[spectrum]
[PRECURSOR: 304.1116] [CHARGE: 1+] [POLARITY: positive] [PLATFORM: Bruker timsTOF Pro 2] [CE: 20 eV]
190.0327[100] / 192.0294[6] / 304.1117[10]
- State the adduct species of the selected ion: [M+H]+
- So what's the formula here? C15H17N3O2S
- Write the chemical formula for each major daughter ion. 190.0327 C10H8NOS+
- Top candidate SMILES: Cc1ccnc2sc(C(=O)NCC3CCC(=O)N3)c(C)c12
